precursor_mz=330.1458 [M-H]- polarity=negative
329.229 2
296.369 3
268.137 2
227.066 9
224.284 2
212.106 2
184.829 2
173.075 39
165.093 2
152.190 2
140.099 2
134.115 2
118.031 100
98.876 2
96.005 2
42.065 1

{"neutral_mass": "331.1532", "formula": "C17H21N3O4", "smiles": "COc1ccc(-c2cc(C(=O)NC3COCCC3OC)[nH]n2)cc1", "instrument": "Bruker timsTOF Pro 2", "collision_energy": "40 eV", "ccs": "207.7"}
